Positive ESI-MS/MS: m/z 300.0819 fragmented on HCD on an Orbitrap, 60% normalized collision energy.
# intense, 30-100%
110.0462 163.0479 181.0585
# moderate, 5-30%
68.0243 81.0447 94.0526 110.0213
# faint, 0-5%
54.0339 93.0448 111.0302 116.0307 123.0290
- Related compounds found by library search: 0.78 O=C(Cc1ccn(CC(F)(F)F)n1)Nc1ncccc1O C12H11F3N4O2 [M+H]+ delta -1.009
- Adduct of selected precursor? [M+H]+
- Monoisotopic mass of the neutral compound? 299.0742
- Which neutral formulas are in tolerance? C10H8F3N7O (+1.3 ppm), C6H13F4N3O6 (+1.9 ppm), C10H19FNO4PS (-3.4 ppm), C9H13ClF3N5O (-4.8 ppm); 25 CHNOPSFCl formulas within 5 ppm
- Top-ranked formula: C10H8F3N7O
- What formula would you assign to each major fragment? 163.0479 C6H6F3N2+, 110.0462 C3H4N5+, 68.0243 C2H2N3+
- m/z 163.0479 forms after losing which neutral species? C4H3N5O
- Candidate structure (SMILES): FC(F)(F)Cn1ccc(Cc2nc(-c3ncn[nH]3)no2)n1
